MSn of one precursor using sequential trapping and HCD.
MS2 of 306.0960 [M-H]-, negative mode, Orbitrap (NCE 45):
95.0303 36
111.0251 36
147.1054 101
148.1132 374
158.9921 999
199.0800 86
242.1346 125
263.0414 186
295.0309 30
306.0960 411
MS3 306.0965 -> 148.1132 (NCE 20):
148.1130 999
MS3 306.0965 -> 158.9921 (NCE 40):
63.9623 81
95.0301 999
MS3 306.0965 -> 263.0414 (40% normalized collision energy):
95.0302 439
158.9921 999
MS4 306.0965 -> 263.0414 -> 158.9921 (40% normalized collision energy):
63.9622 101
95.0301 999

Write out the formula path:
C16H17FNO2S- -(C6H3FO2S)-> C10H14N-
C16H17FNO2S- -(C10H13N)-> C6H4FO2S-
1. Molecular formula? C16H18FNO2S
2. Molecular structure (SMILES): CCCCc1ccc(NS(=O)(=O)c2ccc(F)cc2)cc1
